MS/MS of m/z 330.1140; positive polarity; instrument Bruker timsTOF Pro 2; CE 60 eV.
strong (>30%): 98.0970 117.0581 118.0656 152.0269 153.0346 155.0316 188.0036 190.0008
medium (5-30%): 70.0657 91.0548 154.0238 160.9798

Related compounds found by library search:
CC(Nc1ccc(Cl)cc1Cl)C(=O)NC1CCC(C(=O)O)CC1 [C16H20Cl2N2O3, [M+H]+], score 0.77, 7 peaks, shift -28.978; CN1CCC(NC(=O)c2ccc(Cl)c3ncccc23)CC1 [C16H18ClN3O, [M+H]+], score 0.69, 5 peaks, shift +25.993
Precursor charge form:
[M+H]+
Formulas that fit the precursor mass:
C15H21Cl2N3O (+1.7 ppm), C14H21ClN3O2P (+2.2 ppm), C13H16F5NO3 (+5.1 ppm); 62 CHNOPSFCl formulas within 10 ppm
Proposed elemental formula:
C15H21Cl2N3O
Translate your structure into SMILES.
CC(Nc1ccc(Cl)cc1Cl)C(=O)NC1CCN(C)CC1
Which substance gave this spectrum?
2-[(2,4-dichlorophenyl)amino]-N-(1-methylpiperidin-4-yl)propanamide
